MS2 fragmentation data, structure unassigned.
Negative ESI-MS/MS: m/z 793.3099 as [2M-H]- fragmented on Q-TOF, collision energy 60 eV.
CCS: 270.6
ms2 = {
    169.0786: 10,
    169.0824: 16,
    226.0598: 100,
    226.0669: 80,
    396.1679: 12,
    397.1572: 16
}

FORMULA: C20H23N5O2S
SMILES: CCCc1nc(NC(=O)Cc2c(C)nc(-c3cccnc3)[nH]c2=O)sc1CC
